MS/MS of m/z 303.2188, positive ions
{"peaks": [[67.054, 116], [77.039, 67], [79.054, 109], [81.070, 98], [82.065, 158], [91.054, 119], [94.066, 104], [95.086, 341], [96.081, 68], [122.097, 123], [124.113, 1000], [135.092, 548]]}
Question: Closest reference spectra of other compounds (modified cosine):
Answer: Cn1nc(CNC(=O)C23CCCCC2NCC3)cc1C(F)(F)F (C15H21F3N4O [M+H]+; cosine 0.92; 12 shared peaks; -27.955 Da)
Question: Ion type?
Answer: [M+H]+
Question: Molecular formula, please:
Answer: C17H26N4O
Question: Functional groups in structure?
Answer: amide, secondary amine, pyrrolidine, pyrazole
Question: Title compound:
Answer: rac-(3aR,7aS)-N-[(5-cyclopropyl-1-methyl-1H-pyrazol-3-yl)methyl]-octahydro-1H-indole-3a-carboxamide
Question: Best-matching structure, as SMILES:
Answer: Cn1nc(CNC(=O)C23CCCCC2NCC3)cc1C1CC1
Question: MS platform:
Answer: Bruker timsTOF Pro 2
Question: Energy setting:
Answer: 60 eV
Question: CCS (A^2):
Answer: 181.2
